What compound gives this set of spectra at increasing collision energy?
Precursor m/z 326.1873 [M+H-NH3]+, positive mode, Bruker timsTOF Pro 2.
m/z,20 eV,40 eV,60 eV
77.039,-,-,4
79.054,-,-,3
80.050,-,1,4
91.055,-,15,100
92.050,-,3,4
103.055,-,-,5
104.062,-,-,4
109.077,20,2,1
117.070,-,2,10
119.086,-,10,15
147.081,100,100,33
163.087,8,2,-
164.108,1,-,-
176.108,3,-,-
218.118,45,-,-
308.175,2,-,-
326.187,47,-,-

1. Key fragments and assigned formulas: 109.077 C6H9N2+, 91.055 C7H7+
2. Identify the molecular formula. C19H26N4O2
3. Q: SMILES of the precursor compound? C1Cc2ccccc2N1C(=O)CCN1CCCC(N2CCNC2=O)C1
